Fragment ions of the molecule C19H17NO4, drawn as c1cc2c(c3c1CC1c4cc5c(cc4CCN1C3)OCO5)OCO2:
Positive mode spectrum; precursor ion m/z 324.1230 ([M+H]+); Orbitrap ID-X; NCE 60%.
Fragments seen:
high (above 30% of base peak):
176.0706 [C10H10NO2+]
mid (5-30%):
91.0539 [C7H7+],119.0489 [C8H7O+],149.0595 [C9H9O2+]
low (below 5%):
135.0439 [C8H7O2+],137.0595 [C8H9O2+],174.0551 [C10H8NO2+]
